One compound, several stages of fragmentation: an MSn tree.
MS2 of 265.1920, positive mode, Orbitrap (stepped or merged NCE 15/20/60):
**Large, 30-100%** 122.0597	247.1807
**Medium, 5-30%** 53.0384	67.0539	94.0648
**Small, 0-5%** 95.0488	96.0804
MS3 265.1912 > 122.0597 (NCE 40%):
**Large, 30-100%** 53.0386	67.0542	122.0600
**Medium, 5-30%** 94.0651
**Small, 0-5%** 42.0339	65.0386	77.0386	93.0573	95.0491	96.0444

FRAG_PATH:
C15H25N2O2+ -(C8H17NO)-> C7H8NO+
1. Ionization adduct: [M+H]+
2. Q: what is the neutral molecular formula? C15H24N2O2
3. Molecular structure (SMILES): Cc1ccc(C(=O)NCC2(O)CCCCCC2)n1C
